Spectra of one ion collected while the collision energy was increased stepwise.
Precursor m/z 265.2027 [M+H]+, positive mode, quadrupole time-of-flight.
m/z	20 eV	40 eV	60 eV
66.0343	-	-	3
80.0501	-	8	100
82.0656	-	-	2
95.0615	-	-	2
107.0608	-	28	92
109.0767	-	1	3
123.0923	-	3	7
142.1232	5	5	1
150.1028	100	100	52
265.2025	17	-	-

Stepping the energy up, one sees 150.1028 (C8H12N3+) lose its lead to 80.0501 (C5H6N+).
FRAGMENTS	150.1028 C8H12N3+; 107.0608 C6H7N2+; 80.0501 C5H6N+
FORMULA	C14H24N4O
SMILES	C1(C)(C)CN(CCNc2nc(C)cnc2C)CCO1
NAME	N-[2-(2,2-dimethylmorpholin-4-yl)ethyl]-3,6-dimethylpyrazin-2-amine
